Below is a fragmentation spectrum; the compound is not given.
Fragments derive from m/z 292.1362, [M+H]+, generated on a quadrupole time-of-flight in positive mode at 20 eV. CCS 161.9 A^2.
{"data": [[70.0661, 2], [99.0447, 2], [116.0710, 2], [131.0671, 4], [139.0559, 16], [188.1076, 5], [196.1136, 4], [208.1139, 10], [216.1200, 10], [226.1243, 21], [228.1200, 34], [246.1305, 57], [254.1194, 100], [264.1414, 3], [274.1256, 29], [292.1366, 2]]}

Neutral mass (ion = [M+H]+): 292.1362 - 1.0073 = 291.1289 Da.
Tolerance 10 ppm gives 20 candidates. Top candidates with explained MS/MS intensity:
C13H19F2NO4 +2.4 ppm, 61%
C9H18FN7OS +4.0 ppm, 51%
C16H18FNO3 +6.4 ppm, 54%
The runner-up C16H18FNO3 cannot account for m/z 131.0671, which C13H19F2NO4 explains as C7H9F2+.
C13H19F2NO4 is favoured by the fragmentation data (+2.4 ppm; RDBE 4).
Here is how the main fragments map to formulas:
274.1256 C13H18F2NO3+, loss of water (H2O)
246.1305 C12H18F2NO2+, loss of formic acid (or H2O + CO) (CH2O2)
228.1200 C12H16F2NO+, loss of CH4O3
226.1243 C12H17FNO2+, loss of CH3FO2
216.1200 C11H16F2NO+, loss of C2H4O3
208.1139 C9H16F2NO2+, loss of C4H4O2
188.1076 C9H15FNO2+, loss of C4H5FO2
139.0559 C8H8FO+, loss of C5H12FNO3
131.0671 C7H9F2+, loss of C6H11NO4
Matched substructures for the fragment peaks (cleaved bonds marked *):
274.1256 *C1(C(F)(F)C(=O)NC2(C)CCOC2=O)CCCCC1
246.1305 *CCC(*)(C)NC(=O)C(F)(F)C1(O)CCCCC1
131.0671 *C(F)(F)C1(*)CCCCC1
The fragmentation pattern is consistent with CC1(NC(=O)C(F)(F)C2(O)CCCCC2)CCOC1=O, formula C13H19F2NO4.
